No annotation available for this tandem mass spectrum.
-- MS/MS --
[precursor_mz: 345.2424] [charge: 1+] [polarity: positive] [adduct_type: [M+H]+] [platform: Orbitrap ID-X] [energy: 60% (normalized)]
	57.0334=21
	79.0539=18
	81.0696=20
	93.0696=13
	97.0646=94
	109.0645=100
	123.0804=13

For [M+H]+ the neutral molecule weighs 345.2424 - 1.0073 = 344.2351.
Candidates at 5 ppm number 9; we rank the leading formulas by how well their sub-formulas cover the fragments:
C22H32O3 -0.1 ppm, 100%
C15H32N6OS -2.1 ppm, 100%
C19H33FO4 -3.4 ppm, 100%
Rather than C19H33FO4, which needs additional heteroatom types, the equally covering C22H32O3 is selected (-0.1 ppm, RDBE 7).
Annotated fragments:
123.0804 C8H11O+, loss of C14H22O2
109.0645 C7H9O+, loss of C15H24O2
97.0646 C6H9O+, loss of C16H24O2
93.0696 C7H9+, loss of C15H24O3
81.0696 C6H9+, loss of C16H24O3
79.0539 C6H7+, loss of C16H26O3
57.0334 C3H5O+, loss of C19H28O2
For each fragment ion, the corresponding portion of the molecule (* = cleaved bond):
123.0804 *CC1=CC(=O)CCC1(*)C
109.0645 *C1=CC(=O)CCC1(*)C
57.0334 *C(=O)CC
What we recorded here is testosterone propionate, with formula C22H32O3 and SMILES CCC(=O)OC1CCC2C3CCC4=CC(=O)CCC4(C)C3CCC12C.
Molecule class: Steroid esters
